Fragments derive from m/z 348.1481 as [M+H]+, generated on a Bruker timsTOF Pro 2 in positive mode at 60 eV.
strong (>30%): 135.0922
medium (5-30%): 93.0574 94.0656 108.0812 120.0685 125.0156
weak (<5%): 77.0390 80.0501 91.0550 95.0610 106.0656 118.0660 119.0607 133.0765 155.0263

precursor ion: C18H23ClN3O2+
fragments: 135.0922 C8H11N2+, 125.0156 C7H6Cl+, 120.0685 C7H8N2+, 108.0812 C7H10N+, 95.0610 C5H7N2+, 94.0656 C6H8N+, 93.0574 C6H7N+, 77.0390 C6H5+
formula: C18H22ClN3O2
rdbe: 9
smiles: COc1cccc(Cl)c1CC(=O)N(C)C1CCCc2c1cnn2C
